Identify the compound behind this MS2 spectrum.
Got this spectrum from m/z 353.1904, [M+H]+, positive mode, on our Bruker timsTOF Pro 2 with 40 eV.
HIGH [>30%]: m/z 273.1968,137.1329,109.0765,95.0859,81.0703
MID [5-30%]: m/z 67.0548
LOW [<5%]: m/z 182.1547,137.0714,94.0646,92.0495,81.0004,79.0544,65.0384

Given [M+H]+, one obtains M = 353.1904 - 1.0073 = 352.1831 Da.
Taking C18H28N2O3S from the 45 candidates at 10 ppm (+3.0 ppm error, RDBE 6).
Fragment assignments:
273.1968 C17H25N2O+, loss of CH4O2S
137.1329 C10H17+, loss of C8H12N2O3S
109.0765 C6H9N2+, loss of C12H20O3S
95.0859 C7H11+, loss of C11H18N2O3S
81.0703 C6H9+, loss of C12H20N2O3S
Observed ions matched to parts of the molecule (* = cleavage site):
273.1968 *C1(c2noc(C3CCCC4CCCCC43)n2)CCCC1
137.1329 *C1CCCC2CCCCC12
95.0859 *CC1CCCCC1*
81.0703 *C1CCCCC1*
Best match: 5-(decahydronaphthalen-1-yl)-3-(1-methanesulfonylcyclopentyl)-1,2,4-oxadiazole (C18H28N2O3S), SMILES CS(=O)(=O)C1(c2noc(C3CCCC4CCCCC43)n2)CCCC1
